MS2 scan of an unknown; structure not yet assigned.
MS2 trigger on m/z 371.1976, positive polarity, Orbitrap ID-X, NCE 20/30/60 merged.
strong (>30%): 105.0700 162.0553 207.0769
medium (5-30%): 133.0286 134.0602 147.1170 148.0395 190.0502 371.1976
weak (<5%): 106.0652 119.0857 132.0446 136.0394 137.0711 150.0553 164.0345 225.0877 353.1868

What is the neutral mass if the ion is [M+H]+? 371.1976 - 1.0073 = 370.1903 Da.
Considering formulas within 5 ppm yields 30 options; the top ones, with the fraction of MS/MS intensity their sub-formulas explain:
C18H27FN2O5 -0.2 ppm, 92%
C14H26N8O2S +1.0 ppm, 92%
C21H26N2O4 +2.9 ppm, 100%
Preferred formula C21H26N2O4 -- +2.9 ppm, RDBE 10, strongest fragment support.
Assigned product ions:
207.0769 C10H11N2O3+, loss of C11H16O
190.0502 C10H8NO3+, loss of C11H19NO
162.0553 C9H8NO2+, loss of C12H19NO2
134.0602 C8H8NO+, loss of C13H19NO3
105.0700 C8H9+, loss of C13H18N2O4
Interpreted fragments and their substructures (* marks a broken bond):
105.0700 *Cc1ccccc1C
Correct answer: Cc1ccccc1CC(C)(C)NCC(O)c1ccc(O)c2c1OCC(=O)N2 with formula C21H26N2O4
Predicted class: Benzoxazinones
